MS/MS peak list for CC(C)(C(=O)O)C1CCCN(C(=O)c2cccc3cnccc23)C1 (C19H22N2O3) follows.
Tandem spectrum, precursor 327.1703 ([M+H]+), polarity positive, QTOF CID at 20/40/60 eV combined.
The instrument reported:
strong: 158.060 [C10H8NO+],327.171 [C19H23N2O3+]. medium: 129.058 [C9H7N+],130.065 [C9H8N+],143.073,156.045 [C10H6NO+],170.109,185.071 [C11H9N2O+].
